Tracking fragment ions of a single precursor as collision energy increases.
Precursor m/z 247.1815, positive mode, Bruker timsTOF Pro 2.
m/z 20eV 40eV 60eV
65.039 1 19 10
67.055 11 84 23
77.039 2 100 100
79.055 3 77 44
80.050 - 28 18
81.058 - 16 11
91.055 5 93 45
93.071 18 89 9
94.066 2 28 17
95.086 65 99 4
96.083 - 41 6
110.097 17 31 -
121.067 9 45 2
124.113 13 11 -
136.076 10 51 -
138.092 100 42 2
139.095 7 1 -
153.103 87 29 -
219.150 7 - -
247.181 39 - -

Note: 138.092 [C8H12NO+] is the top peak at low CE, replaced by 77.039 [C6H5+] once the energy is high.
Adduct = [M+H]+
Fragments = 153.103 C8H13N2O+, 138.092 C8H12NO+, 136.076 C8H10NO+, 124.113 C8H14N+, 121.067 C8H9O+, 110.097 C7H12N+, 96.083 C6H10N+, 95.086 C7H11+
Formula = C15H22N2O
Smiles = CC(NCc1noc2c1CCCC2)C1CC12CC2
